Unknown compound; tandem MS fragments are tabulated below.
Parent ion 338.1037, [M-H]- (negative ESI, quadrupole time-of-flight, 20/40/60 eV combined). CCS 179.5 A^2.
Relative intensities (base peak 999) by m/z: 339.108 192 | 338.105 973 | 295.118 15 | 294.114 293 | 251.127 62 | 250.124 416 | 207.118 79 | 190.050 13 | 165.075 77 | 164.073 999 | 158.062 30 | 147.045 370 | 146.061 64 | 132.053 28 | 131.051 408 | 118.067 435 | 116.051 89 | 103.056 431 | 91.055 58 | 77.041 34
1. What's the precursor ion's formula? C19H16NO5-
2. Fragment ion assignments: 294.114 C18H16NO3-; 250.124 C17H16NO-; 164.073 C9H10NO2-; 147.045 C9H7O2-; 131.051 C9H7O-; 118.067 C8H8N-; 116.051 C8H6N-; 103.056 C8H7-
3. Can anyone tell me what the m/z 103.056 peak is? C8H7-
4. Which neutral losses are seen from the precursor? CO2 (carbon dioxide) to 294.114
5. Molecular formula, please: C19H17NO5
6. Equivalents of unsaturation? 12
7. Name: 2-[2-(3-oxo-1,3-dihydro-2-benzofuran-1-yl)acetamido]-3-phenylpropanoic acid
8. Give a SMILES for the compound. O=C(CC1OC(=O)c2ccccc21)NC(Cc1ccccc1)C(=O)O
